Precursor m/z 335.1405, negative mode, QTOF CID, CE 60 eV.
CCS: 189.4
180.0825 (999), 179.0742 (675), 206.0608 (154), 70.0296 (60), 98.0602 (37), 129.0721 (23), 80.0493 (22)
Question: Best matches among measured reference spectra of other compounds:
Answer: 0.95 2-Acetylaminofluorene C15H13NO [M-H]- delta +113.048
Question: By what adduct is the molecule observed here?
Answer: [M-H]-
Question: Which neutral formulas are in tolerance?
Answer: C20H20N2O3 (+1.1 ppm), C19H25ClO3 (-4.3 ppm), C18H17FN6 (-6.2 ppm), C16H16N8O (+9.1 ppm); 53 CHNOPSFCl formulas within 10 ppm
Question: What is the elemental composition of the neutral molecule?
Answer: C20H20N2O3
Question: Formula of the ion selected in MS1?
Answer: C20H19N2O3-
Question: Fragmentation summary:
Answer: 206.0608 C14H8NO-, 180.0825 C13H10N-, 179.0742 C13H9N-
Question: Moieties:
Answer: amide; alcohol; benzene ring; pyrrolidine
Question: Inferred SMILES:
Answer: c12ccccc1-c1ccc(NC(=O)C(=O)N3CCCC3CO)cc1C2
